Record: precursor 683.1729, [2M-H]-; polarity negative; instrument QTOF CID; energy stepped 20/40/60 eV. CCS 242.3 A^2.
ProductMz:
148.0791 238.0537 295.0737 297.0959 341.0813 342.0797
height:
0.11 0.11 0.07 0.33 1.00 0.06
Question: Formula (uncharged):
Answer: C14H18N2O6S
Question: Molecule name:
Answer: 2-{N-cyclopropyl-1-[4-methoxy-3-(methylsulfamoyl)phenyl]formamido}acetic acid
Question: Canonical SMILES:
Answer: CNS(=O)(=O)c1cc(C(=O)N(CC(=O)O)C2CC2)ccc1OC
